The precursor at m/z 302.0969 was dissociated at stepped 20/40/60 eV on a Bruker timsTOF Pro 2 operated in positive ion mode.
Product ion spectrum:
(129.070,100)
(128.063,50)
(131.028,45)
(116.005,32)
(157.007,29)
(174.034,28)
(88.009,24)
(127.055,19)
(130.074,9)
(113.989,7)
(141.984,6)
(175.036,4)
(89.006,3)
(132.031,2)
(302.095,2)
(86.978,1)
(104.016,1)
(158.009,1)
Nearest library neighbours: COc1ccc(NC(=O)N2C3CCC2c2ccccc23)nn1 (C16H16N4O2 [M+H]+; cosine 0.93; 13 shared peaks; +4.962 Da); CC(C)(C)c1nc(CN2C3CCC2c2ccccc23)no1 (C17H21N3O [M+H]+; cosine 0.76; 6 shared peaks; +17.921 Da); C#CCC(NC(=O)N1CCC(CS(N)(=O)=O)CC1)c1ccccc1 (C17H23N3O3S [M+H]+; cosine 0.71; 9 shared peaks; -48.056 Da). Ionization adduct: [M+H]+. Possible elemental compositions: C23H11N (+1.6 ppm), C15H15N3O2S (+3.7 ppm), C17H16ClNO2 (+8.9 ppm), C8H12FN9OS (+8.9 ppm); 46 CHNOPSFCl formulas within 10 ppm. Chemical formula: C15H15N3O2S. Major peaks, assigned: 131.028 C4H7N2OS+, 129.070 C10H9+, 128.063 C10H8+. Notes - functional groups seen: methoxy, urea, benzene ring, pyrrolidine, thiazole. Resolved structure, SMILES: COc1cnc(NC(=O)N2C3CCC2c2ccccc23)s1. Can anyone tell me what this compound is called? N-(5-methoxy-1,3-thiazol-2-yl)-11-azatricyclo[6.2.1.0,2,7]undeca-2,4,6-triene-11-carboxamide.
